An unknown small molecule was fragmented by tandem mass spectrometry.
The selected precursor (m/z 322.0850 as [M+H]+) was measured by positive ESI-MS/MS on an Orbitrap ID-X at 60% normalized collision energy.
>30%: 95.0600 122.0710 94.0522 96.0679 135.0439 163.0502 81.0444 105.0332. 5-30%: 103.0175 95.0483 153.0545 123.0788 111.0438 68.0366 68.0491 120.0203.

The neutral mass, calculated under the [M+H]+ assumption, is 322.0850 - 1.0073 = 321.0777 Da.
37 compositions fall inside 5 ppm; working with C14H15N3O4S (-1.9 ppm; RDBE 9).
Fragments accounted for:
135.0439 C8H7O2+, loss of C6H9N3O2S
122.0710 C6H8N3+, loss of C8H8O4S
96.0679 C5H8N2+, loss of C9H8NO4S
95.0600 C5H7N2+, loss of C9H9NO4S
94.0522 C5H6N2+, loss of C9H10NO4S
Each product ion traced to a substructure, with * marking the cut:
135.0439 *c1ccc(C(=O)OC)cc1
122.0710 *N1CCn2nccc2C1
Final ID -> COC(=O)c1ccc(S(=O)(=O)N2CCn3nccc3C2)cc1 | C14H15N3O4S
